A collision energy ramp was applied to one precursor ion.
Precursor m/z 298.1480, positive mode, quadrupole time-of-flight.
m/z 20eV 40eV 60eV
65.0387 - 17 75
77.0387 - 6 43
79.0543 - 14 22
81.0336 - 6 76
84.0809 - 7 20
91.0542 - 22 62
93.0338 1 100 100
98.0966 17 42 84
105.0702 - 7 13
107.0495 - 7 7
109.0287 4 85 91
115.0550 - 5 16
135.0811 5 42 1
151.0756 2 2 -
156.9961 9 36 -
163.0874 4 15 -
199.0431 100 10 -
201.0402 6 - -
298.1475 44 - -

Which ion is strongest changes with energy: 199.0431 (C9H11O3S+) at the low end, 93.0338 (C6H5O+) at the high end.
ADDUCT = [M+H]+
FORMULA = C15H23NO3S
SMILES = CCCOc1ccc(S(=O)(=O)N2CCC(C)CC2)cc1
NAME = 4-methyl-1-(4-propoxybenzenesulfonyl)piperidine
